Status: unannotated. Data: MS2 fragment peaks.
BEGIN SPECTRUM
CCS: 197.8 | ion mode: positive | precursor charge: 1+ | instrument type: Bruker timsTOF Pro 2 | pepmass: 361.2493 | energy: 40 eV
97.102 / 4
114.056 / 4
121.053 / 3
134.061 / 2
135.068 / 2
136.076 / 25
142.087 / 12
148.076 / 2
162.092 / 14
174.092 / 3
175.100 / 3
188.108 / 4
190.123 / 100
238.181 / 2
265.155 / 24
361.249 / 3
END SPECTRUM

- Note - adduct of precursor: [M+H]+
- Candidate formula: C21H32N2O3
- Any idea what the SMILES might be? COc1ccccc1N1CCC(NC(=O)COC2CCC(C)CC2)CC1
